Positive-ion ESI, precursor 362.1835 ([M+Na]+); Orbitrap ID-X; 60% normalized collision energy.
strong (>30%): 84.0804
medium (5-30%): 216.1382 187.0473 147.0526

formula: C20H25N3O2
smiles: Cc1cc(C)nc(OC2CCCN(C(=O)CCc3ccccc3)C2)n1
